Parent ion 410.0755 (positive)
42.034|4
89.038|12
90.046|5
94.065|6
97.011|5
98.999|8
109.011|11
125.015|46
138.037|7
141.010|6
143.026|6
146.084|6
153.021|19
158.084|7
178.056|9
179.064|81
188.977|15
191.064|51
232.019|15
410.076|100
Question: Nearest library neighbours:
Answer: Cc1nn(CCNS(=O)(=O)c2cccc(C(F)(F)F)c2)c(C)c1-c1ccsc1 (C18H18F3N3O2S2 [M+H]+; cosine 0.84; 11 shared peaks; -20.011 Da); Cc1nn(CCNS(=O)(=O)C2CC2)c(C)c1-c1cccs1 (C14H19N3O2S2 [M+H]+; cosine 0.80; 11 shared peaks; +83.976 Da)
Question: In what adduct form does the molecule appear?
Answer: [M+H]+
Question: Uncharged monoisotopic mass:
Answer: 409.0685
Question: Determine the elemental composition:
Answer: C18H20ClN3O2S2
Question: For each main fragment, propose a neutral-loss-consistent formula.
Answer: 232.019 C9H11ClNO2S+, 191.064 C10H11N2S+, 188.977 C7H6ClO2S+, 179.064 C9H11N2S+, 178.056 C9H10N2S+, 125.015 C7H6Cl+, 109.011 C6H5S+, 89.038 C7H5+
Question: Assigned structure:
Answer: Cc1nn(CCNS(=O)(=O)c2cccc(Cl)c2C)c(C)c1-c1ccsc1
Question: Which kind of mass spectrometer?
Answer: Orbitrap ID-X, MSn scans merged into one pseudo-MS2
Question: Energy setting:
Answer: NCE 20/40/45/60 merged
